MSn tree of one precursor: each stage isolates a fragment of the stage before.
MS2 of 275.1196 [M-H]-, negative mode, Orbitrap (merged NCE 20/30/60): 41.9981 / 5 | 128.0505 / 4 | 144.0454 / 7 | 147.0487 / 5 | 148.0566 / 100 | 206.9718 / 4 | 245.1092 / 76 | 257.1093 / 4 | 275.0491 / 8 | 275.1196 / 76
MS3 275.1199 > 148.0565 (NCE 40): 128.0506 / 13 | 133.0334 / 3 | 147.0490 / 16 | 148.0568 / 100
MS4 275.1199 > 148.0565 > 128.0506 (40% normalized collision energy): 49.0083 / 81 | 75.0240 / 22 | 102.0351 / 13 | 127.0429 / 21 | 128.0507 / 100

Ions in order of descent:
C15H16FN2O2- -(C6H9NO2)-> C9H7FN- -(FH)-> C9H6N-
Which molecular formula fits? C15H17FN2O2
Structure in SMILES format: Cc1cc(F)cc2[nH]c(C(=O)NC3(CCO)CC3)cc12
